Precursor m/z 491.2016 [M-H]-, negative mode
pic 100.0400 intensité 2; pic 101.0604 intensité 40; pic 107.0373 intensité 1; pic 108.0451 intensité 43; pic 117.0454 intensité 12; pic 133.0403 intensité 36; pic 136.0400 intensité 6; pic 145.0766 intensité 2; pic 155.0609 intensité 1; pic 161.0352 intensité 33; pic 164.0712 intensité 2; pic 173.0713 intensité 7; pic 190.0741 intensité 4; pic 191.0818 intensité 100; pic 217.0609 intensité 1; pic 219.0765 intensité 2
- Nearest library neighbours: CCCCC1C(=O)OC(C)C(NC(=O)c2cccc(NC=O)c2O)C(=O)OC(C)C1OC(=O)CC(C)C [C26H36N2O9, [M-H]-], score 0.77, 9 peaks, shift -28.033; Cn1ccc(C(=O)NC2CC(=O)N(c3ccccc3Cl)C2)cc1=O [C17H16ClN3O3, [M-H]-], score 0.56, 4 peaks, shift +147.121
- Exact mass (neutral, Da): 492.2108
- What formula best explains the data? C24H32N2O9
- Fragment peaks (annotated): 191.0818 C10H11N2O2-, 108.0451 C6H6NO-, 101.0604 C5H9O2-
- Instrument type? Orbitrap ID-X
- Which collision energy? NCE 60
